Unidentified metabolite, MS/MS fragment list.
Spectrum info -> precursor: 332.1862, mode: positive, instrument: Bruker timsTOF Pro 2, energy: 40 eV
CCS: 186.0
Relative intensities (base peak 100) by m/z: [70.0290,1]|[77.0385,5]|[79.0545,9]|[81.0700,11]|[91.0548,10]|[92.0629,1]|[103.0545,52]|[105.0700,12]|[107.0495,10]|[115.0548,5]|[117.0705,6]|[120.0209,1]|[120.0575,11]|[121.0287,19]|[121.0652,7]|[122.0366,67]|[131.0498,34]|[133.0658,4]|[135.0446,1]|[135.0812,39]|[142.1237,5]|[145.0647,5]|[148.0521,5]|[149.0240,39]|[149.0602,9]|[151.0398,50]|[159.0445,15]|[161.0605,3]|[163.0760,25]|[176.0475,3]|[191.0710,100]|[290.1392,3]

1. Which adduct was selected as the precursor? [M+H]+
2. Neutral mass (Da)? 331.1784
3. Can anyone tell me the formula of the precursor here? C19H26NO4+
4. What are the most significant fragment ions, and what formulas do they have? 191.0710 C11H11O3+, 163.0760 C10H11O2+, 151.0398 C8H7O3+, 149.0240 C8H5O3+, 135.0812 C9H11O+, 131.0498 C9H7O+, 122.0366 C7H6O2+, 103.0545 C8H7+
5. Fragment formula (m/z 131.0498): C9H7O+
6. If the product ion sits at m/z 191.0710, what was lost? C8H15NO
7. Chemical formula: C19H25NO4
8. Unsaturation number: 8
9. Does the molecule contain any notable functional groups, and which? amide, methoxy, benzene ring, morpholine
10. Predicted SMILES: C=CCOc1ccc(C(=O)N2CCOC(C3CCC3)C2)cc1OC
